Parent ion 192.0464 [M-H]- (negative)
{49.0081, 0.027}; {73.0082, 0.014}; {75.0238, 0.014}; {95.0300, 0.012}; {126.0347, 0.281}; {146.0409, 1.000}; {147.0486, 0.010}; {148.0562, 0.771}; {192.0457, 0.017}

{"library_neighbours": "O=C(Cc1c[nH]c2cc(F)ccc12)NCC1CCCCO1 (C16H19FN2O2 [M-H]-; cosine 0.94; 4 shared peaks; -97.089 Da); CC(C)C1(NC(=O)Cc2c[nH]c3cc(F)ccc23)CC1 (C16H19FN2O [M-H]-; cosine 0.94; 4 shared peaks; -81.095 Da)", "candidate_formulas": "C10H8FNO2 (-1.2 ppm), C5H9ClFN5 (+3.2 ppm), C13H7NO (+4.7 ppm)", "formula": "C10H8FNO2", "groups": "carboxylic acid, benzene ring, indole, aryl fluoride", "smiles": "O=C(O)Cc1c[nH]c2cc(F)ccc12", "name": "6-Fluoroindole-3-acetic acid", "instrument": "Orbitrap ID-X, MSn scans merged into one pseudo-MS2", "collision_energy": "merged NCE 15/20/40/60"}
